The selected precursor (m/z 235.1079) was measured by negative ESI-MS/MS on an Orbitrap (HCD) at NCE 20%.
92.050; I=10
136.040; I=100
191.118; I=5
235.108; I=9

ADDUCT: [M-H]-
FORMULA: C12H16N2O3
FRAGMENTS: 191.118 C11H15N2O-, 136.040 C7H6NO2-, 92.050 C6H6N-
SMILES: CC(C)(C)NC(=O)Nc1cccc(C(=O)O)c1
